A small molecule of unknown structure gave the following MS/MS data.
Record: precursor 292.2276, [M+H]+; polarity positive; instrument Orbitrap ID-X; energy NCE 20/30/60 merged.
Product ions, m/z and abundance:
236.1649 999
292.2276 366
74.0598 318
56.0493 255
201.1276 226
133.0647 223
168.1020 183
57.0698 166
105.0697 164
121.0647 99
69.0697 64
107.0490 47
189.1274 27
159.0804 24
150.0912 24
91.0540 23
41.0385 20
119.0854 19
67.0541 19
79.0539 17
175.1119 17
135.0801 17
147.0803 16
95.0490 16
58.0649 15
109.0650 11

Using [M+H]+, the arithmetic 292.2276 - 1.0073 gives 291.2203 Da for M.
Against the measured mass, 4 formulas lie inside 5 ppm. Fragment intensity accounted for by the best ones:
C11H29N7S -0.7 ppm, 57%
C18H29NO2 +1.7 ppm, 92%
C15H30FNO3 -2.2 ppm, 28%
C13H30ClN5 +4.6 ppm, 36%
For C18H29NO2, m/z 74.0598 corresponds to C3H8NO+; C11H29N7S offers no such fragment.
Best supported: C18H29NO2, mass error +1.7 ppm, RDBE 5.
Explaining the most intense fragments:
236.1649 C14H22NO2+, loss of butene (C4H8)
201.1276 C14H17O+, loss of C4H13NO
168.1020 C9H14NO2+, loss of C9H16
133.0647 C9H9O+, loss of C9H21NO
74.0598 C3H8NO+, loss of C15H22O
57.0698 C4H9+, loss of C14H21NO2; butyl cation
56.0493 C3H6N+, loss of C15H24O2
Any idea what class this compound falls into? Benzenoids / Phenol ethers
Record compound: penbutolol [C18H29NO2] CC(C)(C)NCC(O)COc1ccccc1C1CCCC1
